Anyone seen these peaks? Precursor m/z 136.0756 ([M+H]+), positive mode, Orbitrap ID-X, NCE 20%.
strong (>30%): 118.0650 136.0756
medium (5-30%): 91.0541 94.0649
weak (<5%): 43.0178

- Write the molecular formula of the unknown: C8H9NO
- Anyone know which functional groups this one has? ketone; aniline nitrogen; benzene ring
- Annotated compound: 2'-Aminoacetophenone
- Annotated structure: CC(=O)c1ccccc1N
- Literature-reported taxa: Vitis vinifera, Castanopsis cuspidata
